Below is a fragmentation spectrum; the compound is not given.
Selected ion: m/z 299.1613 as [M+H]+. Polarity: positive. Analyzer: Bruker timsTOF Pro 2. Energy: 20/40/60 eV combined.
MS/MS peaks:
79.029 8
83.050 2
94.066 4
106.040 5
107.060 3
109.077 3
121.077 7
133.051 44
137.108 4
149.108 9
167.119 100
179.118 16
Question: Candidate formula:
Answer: C15H18N6O
Question: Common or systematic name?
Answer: rac-3-({[(2R,3S)-2-(1-ethyl-1H-pyrazol-4-yl)oxolan-3-yl]methyl}amino)pyrazine-2-carbonitrile
Question: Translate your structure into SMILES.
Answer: CCn1cc(C2OCCC2CNc2nccnc2C#N)cn1
